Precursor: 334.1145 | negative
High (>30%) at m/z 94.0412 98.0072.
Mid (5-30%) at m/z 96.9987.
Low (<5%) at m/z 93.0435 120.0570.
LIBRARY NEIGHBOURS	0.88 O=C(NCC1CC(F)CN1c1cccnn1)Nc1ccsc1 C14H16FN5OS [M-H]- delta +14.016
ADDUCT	[M-H]-
FORMULA	C15H18FN5OS
PRECURSOR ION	C15H17FN5OS-
FRAGMENTS	98.0072 C4H4NS-, 96.9987 C4H3NS-, 94.0412 C4H4N3-
SMILES	CN(CC1CC(F)CN1c1cccnn1)C(=O)Nc1ccsc1
INSTRUMENT	Bruker timsTOF Pro 2
COLLISION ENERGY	60 eV
CCS	177.7
